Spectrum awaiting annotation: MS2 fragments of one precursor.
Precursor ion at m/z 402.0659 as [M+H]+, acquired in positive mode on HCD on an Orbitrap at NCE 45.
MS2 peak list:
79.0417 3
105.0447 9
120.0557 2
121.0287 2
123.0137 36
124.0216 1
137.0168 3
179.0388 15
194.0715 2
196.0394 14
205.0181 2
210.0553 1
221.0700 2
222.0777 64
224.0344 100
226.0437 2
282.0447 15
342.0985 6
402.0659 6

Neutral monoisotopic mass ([M+H]+): 402.0659 - 1.0073 = 401.0586 Da
Accurate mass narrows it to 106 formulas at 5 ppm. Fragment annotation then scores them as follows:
C12H13ClFN9O2S +0.2 ppm, 100%
C11H13FN9O3PS +0.6 ppm, 100%
C20H11N5O3S +0.9 ppm, 100%
C13H17ClN7O2PS -1.1 ppm, 100%
C17H12FN5O4S -1.9 ppm, 98%
Parsimony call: C20H11N5O3S (+0.9 ppm, RDBE 18) beats C12H13ClFN9O2S, which covers the fragments equally but needs more heteroatom kinds.
Here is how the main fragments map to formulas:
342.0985 C19H12N5O2+, loss of COS
224.0344 C13H6NO3+, loss of C7H6N4S
196.0394 C12H6NO2+, loss of C8H6N4OS
179.0388 C7H7N4S+, loss of C13H5NO3
105.0447 C6H5N2+, loss of C14H7N3O3S
Portions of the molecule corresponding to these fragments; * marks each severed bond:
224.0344 *C(=N)C(=Cc1coc2ccccc2c1=O)C(*)=O
196.0394 *C(=N)C(*)=Cc1coc2ccccc2c1=O
179.0388 *N=C1SC(c2ccncc2)=NN1*
105.0447 *N=C(*)c1ccncc1
Structure: N=C1C(=Cc2coc3ccccc3c2=O)C(=O)N=C2SC(c3ccncc3)=NN12 (C20H11N5O3S).
